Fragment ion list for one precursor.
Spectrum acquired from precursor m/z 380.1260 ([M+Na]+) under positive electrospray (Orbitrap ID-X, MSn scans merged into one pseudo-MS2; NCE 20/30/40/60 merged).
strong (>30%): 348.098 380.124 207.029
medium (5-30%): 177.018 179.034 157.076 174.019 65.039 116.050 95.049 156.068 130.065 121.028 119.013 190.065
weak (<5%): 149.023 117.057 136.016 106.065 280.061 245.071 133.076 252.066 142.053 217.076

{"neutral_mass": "357.1376", "precursor_ion": "C20H20FNNaO4+", "neutral_losses": "CH4O (methanol) to 348.098", "formula": "C20H20FNO4", "smiles": "COc1cccc2c1OCC1(C(=O)O)CN(Cc3cccc(F)c3)CC21"}
